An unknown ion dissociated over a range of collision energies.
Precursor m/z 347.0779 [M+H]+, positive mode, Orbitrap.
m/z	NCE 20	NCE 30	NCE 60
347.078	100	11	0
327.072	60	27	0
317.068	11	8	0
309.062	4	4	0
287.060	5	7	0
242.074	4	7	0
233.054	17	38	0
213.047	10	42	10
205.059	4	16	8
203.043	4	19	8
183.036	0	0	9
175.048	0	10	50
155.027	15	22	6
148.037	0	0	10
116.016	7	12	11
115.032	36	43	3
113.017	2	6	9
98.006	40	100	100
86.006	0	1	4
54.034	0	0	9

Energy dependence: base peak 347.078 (C13H14F3N4O2S+) at low CE -> 98.006 (C4H4NS+) at high CE.
Q: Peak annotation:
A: 327.072 C13H13F2N4O2S+; 317.068 C12H12F3N4OS+; 233.054 C9H8F3N2O2+; 213.047 C9H7F2N2O2+; 205.059 C8H8F3N2O+; 203.043 C8H6F3N2O+; 175.048 C7H6F3N2+; 155.027 C6H7N2OS+
Q: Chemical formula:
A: C13H13F3N4O2S
Q: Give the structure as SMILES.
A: O=C(Cn1nc(C(F)(F)F)c2c1CCOC2)NCc1nccs1
Q: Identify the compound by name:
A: N-[(1,3-thiazol-2-yl)methyl]-2-[3-(trifluoromethyl)-1H,4H,6H,7H-pyrano[4,3-c]pyrazol-1-yl]acetamide
